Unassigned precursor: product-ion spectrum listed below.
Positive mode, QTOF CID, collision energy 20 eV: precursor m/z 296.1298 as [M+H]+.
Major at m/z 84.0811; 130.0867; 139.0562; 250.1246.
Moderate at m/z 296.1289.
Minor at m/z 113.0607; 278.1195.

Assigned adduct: [M+H]+. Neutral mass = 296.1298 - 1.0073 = 295.1225 Da.
Elemental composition C15H18FNO4 (+1.8 ppm, RDBE 7), picked from 26 formulas within 10 ppm.
Can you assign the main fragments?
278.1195 C15H17FNO3+, loss of water (H2O)
250.1246 C14H17FNO2+, loss of formic acid (or H2O + CO) (CH2O2)
139.0562 C8H8FO+, loss of C7H11NO3
130.0867 C6H12NO2+, loss of C9H7FO2
84.0811 C5H10N+, loss of C10H9FO4
The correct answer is 1-[2-(3-fluoro-4-methoxyphenyl)acetamido]cyclopentane-1-carboxylic acid, C15H18FNO4, SMILES COc1ccc(CC(=O)NC2(C(=O)O)CCCC2)cc1F.
